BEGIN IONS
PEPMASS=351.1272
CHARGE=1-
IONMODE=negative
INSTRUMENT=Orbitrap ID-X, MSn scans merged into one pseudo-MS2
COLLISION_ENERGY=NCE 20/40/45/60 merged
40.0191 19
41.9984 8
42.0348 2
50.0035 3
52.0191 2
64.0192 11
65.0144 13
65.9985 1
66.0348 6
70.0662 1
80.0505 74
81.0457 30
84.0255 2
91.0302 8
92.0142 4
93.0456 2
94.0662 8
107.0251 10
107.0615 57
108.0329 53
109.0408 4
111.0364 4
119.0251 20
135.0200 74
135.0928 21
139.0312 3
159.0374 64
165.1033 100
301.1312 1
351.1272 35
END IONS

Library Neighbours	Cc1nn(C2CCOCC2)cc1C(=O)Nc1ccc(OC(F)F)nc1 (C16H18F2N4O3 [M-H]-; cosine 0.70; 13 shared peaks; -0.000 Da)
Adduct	[M-H]-
Neutral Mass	352.1347
Formula	C16H18F2N4O3
Precursor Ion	C16H17F2N4O3-
Fragments	165.1033 C9H13N2O-, 159.0374 C6H5F2N2O-, 135.0928 C8H11N2-, 135.0200 C6H3N2O2-, 108.0329 C5H4N2O-, 107.0615 C6H7N2-, 81.0457 C4H5N2-, 80.0505 C5H6N-
Smiles	Cc1c(C(=O)Nc2ccc(OC(F)F)nc2)cnn1C1CCOCC1
